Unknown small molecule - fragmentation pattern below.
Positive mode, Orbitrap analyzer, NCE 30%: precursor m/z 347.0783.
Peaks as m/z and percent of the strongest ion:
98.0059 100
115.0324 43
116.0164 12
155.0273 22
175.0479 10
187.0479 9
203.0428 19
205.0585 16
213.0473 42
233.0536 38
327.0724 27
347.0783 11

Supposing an [M+H]+ ion, M works out to 347.0783 - 1.0073 = 346.0710 Da.
Against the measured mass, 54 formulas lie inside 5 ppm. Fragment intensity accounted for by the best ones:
C13H13F3N4O2S -0.3 ppm, 100%
C14H17F2N2O2PS -1.8 ppm, 100%
C9H20FN4O3PS2 +3.4 ppm, 100%
Rather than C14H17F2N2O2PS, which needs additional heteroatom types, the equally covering C13H13F3N4O2S is selected (-0.3 ppm, RDBE 8).
Given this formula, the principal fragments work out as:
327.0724 C13H13F2N4O2S+, loss of hydrogen fluoride (FH)
233.0536 C9H8F3N2O2+, loss of C4H6N2S
213.0473 C9H7F2N2O2+, loss of C4H7FN2S
203.0428 C8H6F3N2O+, loss of C5H8N2OS
155.0273 C6H7N2OS+, loss of C7H7F3N2O
115.0324 C4H7N2S+, loss of C9H7F3N2O2
98.0059 C4H4NS+, loss of C9H10F3N3O2
Pieces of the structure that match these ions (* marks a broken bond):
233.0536 *C(=O)Cn1nc(C(F)(F)F)c2c1CCOC2
203.0428 *Cn1nc(C(F)(F)F)c2c1CCOC2
155.0273 *CC(=O)NCc1nccs1
115.0324 *NCc1nccs1
Identified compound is N-[(1,3-thiazol-2-yl)methyl]-2-[3-(trifluoromethyl)-1H,4H,6H,7H-pyrano[4,3-c]pyrazol-1-yl]acetamide; C13H13F3N4O2S; O=C(Cn1nc(C(F)(F)F)c2c1CCOC2)NCc1nccs1
